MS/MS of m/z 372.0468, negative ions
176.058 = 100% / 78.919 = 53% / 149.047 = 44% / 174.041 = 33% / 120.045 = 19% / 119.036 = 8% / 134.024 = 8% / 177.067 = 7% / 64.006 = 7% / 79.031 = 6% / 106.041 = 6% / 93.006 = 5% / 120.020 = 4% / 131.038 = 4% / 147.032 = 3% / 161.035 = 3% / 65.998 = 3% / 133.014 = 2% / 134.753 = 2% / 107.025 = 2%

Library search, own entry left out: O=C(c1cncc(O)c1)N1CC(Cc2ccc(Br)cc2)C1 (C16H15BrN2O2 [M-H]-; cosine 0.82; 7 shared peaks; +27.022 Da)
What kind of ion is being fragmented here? [M-H]-
Empirical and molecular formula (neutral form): C16H16BrN5O
Assigned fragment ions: 176.058 C7H6N5O-; 174.041 C7H4N5O-; 149.047 C6H5N4O-; 119.036 C5H3N4-; 78.919 Br-
Which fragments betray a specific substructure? 78.919 = bromide
How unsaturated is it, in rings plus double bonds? 11
What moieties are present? benzene ring, pyrazole, pyrimidine, aryl bromide
Propose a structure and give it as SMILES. Cn1ncc2c(=O)[nH]c(N3CC(Cc4ccccc4Br)C3)nc21
Instrument: Bruker timsTOF Pro 2
CE: 60 eV
Collision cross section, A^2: 187.1
